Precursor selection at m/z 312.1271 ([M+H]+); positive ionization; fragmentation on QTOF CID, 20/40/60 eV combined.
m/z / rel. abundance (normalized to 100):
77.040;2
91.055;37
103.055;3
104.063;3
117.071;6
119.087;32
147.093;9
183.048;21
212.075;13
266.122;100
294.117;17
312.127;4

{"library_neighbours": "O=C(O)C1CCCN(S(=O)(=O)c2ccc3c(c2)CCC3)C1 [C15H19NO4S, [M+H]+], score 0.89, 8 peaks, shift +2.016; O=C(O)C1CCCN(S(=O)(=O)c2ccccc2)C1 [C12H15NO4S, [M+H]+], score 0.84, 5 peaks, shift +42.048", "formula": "C15H21NO4S", "precursor_ion": "C15H22NO4S+", "fragments": "294.117 C15H20NO3S+; 266.122 C14H20NO2S+; 212.075 C10H14NO2S+; 183.048 C9H11O2S+; 119.087 C9H11+; 117.071 C9H9+; 103.055 C8H7+; 91.055 C7H7+", "diagnostic_ions": "91.055 = benzyl/tropylium; 77.040 = phenyl", "rdbe": "6", "groups": "carboxylic acid, sulfonamide, benzene ring, piperidine", "smiles": "O=C(O)C1CCCN(S(=O)(=O)c2ccc(C(C)C)cc2)C1"}
